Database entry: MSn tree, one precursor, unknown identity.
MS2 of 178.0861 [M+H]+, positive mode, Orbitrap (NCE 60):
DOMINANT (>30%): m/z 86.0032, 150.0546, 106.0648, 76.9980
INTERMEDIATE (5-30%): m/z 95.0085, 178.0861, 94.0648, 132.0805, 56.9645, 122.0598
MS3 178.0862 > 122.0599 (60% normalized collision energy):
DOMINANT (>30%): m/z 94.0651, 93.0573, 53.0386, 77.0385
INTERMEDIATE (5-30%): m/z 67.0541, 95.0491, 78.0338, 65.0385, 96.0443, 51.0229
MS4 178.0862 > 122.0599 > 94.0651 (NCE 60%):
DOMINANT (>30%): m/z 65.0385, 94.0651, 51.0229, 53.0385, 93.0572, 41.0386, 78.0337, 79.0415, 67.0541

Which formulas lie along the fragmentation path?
C10H12NO2+ -(C3H4O)-> C7H8NO+ -(CO)-> C6H8N+
{"formula": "C10H11NO2", "smiles": "O=C(O)c1ccnc2c1CCCC2", "name": "5,6,7,8-Tetrahydroquinoline-4-carboxylic acid"}
